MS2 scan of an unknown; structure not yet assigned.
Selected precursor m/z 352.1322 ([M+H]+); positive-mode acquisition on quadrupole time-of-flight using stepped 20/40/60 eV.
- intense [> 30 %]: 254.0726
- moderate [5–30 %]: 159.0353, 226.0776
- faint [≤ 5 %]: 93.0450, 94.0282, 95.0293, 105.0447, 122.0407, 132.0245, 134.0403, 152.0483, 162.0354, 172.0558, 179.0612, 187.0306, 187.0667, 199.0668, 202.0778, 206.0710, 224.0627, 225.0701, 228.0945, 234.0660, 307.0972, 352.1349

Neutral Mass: 351.1244
Precursor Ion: C17H15FN7O+
Fragments: 254.0726 C14H9FN3O+; 234.0660 C14H8N3O+; 226.0776 C13H9FN3+; 206.0710 C13H8N3+; 159.0353 C9H4FN2+
Formula: C17H14FN7O
Rdbe: 14
Groups: amide, benzene ring, pyrazole, aryl fluoride
Name: 1-(2-fluorophenyl)-5-(1H-pyrrol-1-yl)-N-[(1H-1,2,3-triazol-4-yl)methyl]-1H-pyrazole-4-carboxamide
Smiles: O=C(NCc1c[nH]nn1)c1cnn(-c2ccccc2F)c1-n1cccc1
